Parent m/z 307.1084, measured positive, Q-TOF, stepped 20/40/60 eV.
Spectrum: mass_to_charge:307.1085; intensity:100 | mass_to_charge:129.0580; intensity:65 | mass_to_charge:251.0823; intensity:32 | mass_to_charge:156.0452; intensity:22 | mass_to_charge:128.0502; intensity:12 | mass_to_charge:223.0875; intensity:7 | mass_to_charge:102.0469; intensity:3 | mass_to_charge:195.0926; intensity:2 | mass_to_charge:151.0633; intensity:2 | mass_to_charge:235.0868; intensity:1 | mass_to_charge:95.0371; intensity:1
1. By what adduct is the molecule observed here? [M+H]+
2. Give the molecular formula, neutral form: C18H14N2O3
3. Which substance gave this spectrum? N-(2,3-dihydro-1,4-benzodioxin-6-yl)quinoline-6-carboxamide
4. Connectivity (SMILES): c12ccc(C(=O)Nc3ccc4c(c3)OCCO4)cc1cccn2
